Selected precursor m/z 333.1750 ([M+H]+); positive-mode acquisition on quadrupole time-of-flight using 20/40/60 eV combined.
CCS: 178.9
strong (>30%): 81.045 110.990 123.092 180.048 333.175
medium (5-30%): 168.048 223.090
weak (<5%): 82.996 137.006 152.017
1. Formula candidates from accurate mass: C17H24N4OS (+1.9 ppm), C15H26FN2O3P (+3.7 ppm), C9H20F4N8O (-5.7 ppm), C19H25ClN2O (+6.6 ppm); 35 CHNOPSFCl formulas within 10 ppm
2. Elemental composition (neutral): C17H24N4OS
3. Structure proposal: CC(C)n1ccnc1CN1CCCN(C(=O)c2ccsc2)CC1
4. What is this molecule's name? 1-{[1-(propan-2-yl)-1H-imidazol-2-yl]methyl}-4-(thiophene-3-carbonyl)-1,4-diazepane
